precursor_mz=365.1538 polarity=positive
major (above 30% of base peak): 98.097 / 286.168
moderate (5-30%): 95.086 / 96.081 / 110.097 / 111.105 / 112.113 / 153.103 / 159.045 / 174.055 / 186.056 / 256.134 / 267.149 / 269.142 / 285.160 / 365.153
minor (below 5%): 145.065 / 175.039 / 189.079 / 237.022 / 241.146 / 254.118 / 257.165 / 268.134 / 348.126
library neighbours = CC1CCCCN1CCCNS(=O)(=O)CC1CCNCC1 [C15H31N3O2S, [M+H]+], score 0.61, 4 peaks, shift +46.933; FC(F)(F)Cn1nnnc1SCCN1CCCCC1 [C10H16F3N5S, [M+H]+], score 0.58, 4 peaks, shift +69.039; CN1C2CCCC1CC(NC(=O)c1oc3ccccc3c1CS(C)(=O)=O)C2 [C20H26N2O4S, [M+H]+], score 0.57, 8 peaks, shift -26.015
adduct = [M+H]+
formula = C18H24N2O4S
precursor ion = C18H25N2O4S+
smiles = c12ccccc1c(CS(C)(=O)=O)c(C(=O)N1CCCC(C)C1CN)o2
instrument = Bruker timsTOF Pro 2
collision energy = 40 eV
ccs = 182.0
